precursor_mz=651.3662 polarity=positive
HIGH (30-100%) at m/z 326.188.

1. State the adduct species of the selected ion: [2M+H]+
2. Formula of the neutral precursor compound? C19H23N3O2
3. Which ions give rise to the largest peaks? 326.188 C19H24N3O2+
4. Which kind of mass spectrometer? Bruker timsTOF Pro 2
5. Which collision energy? 20 eV
6. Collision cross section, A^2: 259.9
